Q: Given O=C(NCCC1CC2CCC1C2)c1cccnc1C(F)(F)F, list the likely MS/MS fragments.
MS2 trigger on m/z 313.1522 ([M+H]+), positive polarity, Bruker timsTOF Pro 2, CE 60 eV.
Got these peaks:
        MZ     I(rel)
---------------------
    65.039          9
    67.055         52
    76.018          7
    77.039         21
    78.034         48
    79.055         66
    81.070        100
    91.055          8
    93.070         16
    95.086         59
   103.030         54
   128.031         71
   131.025         52
   146.022          7
   148.037          4
   151.031          8
CCS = 172.7
